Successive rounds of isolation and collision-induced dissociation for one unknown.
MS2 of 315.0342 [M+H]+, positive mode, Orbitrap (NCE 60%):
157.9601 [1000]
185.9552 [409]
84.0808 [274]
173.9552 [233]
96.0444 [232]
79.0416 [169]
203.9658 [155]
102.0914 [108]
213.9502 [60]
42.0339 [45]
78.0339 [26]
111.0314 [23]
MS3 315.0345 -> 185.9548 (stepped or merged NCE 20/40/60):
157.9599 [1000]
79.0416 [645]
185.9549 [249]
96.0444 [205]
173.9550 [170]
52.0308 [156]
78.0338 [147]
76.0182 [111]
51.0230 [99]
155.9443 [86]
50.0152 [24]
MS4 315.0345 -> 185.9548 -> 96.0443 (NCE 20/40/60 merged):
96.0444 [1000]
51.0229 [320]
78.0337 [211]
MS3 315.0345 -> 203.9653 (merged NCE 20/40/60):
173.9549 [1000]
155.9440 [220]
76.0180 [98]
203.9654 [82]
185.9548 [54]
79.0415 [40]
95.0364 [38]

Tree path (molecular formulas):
C12H16BrN2O3+ -(C6H11NO2)-> C6H5BrNO+
Q: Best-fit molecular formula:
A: C12H15BrN2O3
Q: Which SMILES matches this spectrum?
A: CCC1(O)CN(C(=O)Cn2cc(Br)ccc2=O)C1
